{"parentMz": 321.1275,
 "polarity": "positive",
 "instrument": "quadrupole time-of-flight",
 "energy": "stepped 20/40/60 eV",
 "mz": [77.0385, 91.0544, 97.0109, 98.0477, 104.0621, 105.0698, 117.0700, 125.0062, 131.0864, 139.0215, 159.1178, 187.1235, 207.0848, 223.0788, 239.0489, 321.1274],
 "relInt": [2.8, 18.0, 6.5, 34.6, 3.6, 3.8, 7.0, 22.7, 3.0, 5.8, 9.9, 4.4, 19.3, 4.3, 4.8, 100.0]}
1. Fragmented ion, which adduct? [M+H]+
2. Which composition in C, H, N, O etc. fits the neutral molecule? C16H20N2O3S
3. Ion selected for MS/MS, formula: C16H21N2O3S+
4. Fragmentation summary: 207.0848 C12H15OS+, 159.1178 C12H15+, 139.0215 C7H7OS+, 125.0062 C6H5OS+, 117.0700 C9H9+, 98.0477 C4H6N2O+, 97.0109 C5H5S+, 91.0544 C7H7+
5. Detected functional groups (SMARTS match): sulfone, benzene ring
6. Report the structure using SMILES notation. Cc1noc(CS(=O)(=O)c2ccc(C3CCCCC3)cc2)n1
